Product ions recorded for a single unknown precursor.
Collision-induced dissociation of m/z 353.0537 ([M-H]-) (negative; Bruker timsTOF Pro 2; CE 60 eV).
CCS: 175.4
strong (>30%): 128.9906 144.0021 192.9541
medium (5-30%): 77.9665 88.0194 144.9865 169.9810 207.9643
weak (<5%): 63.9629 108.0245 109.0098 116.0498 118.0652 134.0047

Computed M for [M-H]-: 353.0537 + 1.0073 = 354.0610
Mass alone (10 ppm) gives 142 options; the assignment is C16H16ClFN2O2S, error +1.3 ppm, RDBE 9.
My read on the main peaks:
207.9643 C6H4ClFNO2S-, loss of C10H11N
192.9541 C6H3ClFO2S-, loss of C10H12N2
128.9906 C6H3ClF-, loss of C10H12N2O2S
116.0498 C8H6N-, loss of C8H9ClFNO2S
77.9665 NO2S-, loss of C16H15ClFN
63.9629 O2S-, loss of C16H15ClFN2
Pieces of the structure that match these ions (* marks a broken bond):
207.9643 *NS(=O)(=O)c1cc(F)cc(Cl)c1
192.9541 *S(=O)(=O)c1cc(F)cc(Cl)c1
128.9906 *c1cc(F)cc(Cl)c1
116.0498 *NCC(*)c1ccccc1
The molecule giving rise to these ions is O=S(=O)(NC1CNCC1c1ccccc1)c1cc(F)cc(Cl)c1 (C16H16ClFN2O2S).
